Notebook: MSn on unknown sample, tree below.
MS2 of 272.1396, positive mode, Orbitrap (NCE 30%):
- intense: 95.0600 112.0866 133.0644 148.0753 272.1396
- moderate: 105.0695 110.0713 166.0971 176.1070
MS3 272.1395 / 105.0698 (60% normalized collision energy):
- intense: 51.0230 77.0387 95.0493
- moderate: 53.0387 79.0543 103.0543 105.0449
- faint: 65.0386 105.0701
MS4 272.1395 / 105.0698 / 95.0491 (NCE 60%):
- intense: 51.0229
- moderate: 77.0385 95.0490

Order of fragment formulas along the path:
C15H18N3O2+, minus C7H9N3O2 gives C8H9+
1. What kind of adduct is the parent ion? [M+H]+
2. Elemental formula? C15H17N3O2
3. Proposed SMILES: Cc1n[nH]c(C)c1NC(=O)C1COc2ccccc2C1
